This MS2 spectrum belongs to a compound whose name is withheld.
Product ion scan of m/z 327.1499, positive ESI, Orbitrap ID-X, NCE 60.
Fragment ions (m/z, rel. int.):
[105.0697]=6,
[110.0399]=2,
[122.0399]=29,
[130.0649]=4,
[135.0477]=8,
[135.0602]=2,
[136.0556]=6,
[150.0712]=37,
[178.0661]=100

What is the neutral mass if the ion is [M+H]+? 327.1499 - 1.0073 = 326.1426 Da.
formula_candidates=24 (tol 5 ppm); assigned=C19H19FN2O2; error=-1.3 ppm; rdbe=11
Main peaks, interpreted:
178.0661 C10H9FNO+, loss of C9H11NO
150.0712 C9H9FN+, loss of C10H11NO2
136.0556 C8H7FN+, loss of C11H13NO2
135.0477 C8H6FN+, loss of C11H14NO2
130.0649 C9H8N+, loss of C10H12FNO2
122.0399 C7H5FN+, loss of C12H15NO2
105.0697 C8H9+, loss of C11H11FN2O2
Observed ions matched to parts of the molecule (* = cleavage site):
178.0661 *C1CC(=O)N(c2ccc(F)cc2)C1
122.0399 *CN(*)c1ccc(F)cc1
105.0697 *CCc1ccccc1
Best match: N-[1-(4-fluorophenyl)-5-oxopyrrolidin-3-yl]-3-phenylpropanamide (C19H19FN2O2), SMILES O=C(CCc1ccccc1)NC1CC(=O)N(c2ccc(F)cc2)C1
